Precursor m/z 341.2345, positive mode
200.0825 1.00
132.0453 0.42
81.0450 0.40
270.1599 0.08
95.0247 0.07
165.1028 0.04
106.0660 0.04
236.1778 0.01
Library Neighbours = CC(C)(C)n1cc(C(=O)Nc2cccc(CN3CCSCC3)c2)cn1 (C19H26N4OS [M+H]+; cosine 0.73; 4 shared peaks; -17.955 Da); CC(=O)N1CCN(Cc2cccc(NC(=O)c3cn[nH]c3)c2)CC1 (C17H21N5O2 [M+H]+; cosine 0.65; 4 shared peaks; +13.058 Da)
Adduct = [M+H]+
Neutral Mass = 340.2263
Formula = C20H28N4O
Smiles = CCC(CC)n1ccc(C(=O)Nc2ccccc2CN2CCCC2)n1
Instrument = Bruker timsTOF Pro 2
Collision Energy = 40 eV
Ccs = 188.5
